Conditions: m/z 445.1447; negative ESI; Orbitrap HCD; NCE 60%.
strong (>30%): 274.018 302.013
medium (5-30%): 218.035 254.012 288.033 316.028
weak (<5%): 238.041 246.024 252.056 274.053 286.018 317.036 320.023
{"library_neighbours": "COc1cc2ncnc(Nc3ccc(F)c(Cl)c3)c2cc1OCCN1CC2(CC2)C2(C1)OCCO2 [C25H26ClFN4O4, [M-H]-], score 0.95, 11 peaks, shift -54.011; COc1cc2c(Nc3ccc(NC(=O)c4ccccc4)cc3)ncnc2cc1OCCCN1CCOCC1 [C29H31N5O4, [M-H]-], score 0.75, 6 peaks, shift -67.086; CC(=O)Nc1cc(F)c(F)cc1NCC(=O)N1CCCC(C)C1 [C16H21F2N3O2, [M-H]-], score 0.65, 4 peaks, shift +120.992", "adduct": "[M-H]-", "neutral_mass": "446.1521", "formula": "C22H24ClFN4O3", "class": "Benzodiazines", "smiles": "COc1cc2ncnc(Nc3ccc(F)c(Cl)c3)c2cc1OCCCN1CCOCC1", "name": "Gefitinib"}
